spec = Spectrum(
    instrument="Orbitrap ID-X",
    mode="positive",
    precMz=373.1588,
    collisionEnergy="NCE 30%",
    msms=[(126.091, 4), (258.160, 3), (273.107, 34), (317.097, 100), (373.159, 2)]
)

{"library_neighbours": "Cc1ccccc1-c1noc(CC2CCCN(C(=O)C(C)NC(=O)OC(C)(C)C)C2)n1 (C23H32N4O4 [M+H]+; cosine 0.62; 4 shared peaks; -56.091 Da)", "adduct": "[M+H]+", "formula": "C15H19F3N6O2", "precursor_ion": "C15H20F3N6O2+", "fragments": "317.097 C11H12F3N6O2+, 273.107 C10H12F3N6+, 126.091 C7H12NO+", "smiles": "CC(C)(C)OC(=O)N1CCN(c2ccc3nnc(C(F)(F)F)n3n2)CC1", "name": "tert-butyl 4-[3-(trifluoromethyl)-[1,2,4]triazolo[4,3-b]pyridazin-6-yl]piperazine-1-carboxylate"}
